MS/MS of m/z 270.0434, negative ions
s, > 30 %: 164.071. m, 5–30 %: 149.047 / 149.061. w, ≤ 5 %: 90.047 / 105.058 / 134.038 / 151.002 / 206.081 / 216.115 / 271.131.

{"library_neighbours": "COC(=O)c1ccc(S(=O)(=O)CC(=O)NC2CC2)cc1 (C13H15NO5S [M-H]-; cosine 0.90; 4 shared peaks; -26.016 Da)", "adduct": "[M-H]-", "formula": "C11H13NO5S", "fragments": "134.038 C8H6O2-", "smiles": "CNC(=O)CS(=O)(=O)c1ccc(C(=O)OC)cc1", "name": "methyl 4-[(methylcarbamoyl)methanesulfonyl]benzoate", "instrument": "Bruker timsTOF Pro 2", "collision_energy": "20 eV", "ccs": "168.0"}
